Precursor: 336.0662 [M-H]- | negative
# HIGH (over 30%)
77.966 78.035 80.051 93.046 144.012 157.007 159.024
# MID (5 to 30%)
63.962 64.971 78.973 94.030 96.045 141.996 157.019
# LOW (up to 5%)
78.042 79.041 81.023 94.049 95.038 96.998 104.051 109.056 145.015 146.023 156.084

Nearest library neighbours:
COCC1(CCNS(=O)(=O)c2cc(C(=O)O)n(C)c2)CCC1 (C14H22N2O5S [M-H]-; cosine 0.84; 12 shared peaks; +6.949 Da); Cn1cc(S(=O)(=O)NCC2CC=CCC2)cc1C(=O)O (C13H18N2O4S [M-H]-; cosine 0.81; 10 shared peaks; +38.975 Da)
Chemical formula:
C14H15N3O5S
Identify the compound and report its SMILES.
Cn1cc(S(=O)(=O)NCc2ccc(C(=O)O)cc2)cc1C(N)=O
MS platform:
Bruker timsTOF Pro 2
CE:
60 eV
Collision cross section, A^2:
167.2
